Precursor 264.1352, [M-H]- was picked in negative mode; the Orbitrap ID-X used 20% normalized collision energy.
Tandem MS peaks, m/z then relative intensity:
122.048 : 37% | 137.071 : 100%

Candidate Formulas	C11H21F2N3S (+0.2 ppm), C13H19N3O3 (-0.6 ppm), C8H20ClN7O (+2.6 ppm), C10H20FN3O4 (-4.9 ppm); 5 CHNOPSFCl formulas within 5 ppm
Formula	C13H19N3O3
Fragments	137.071 C7H9N2O-, 122.048 C6H6N2O-
Rdbe	6
Smiles	COc1ccc(NC(=O)NCC2CCCO2)c(C)n1
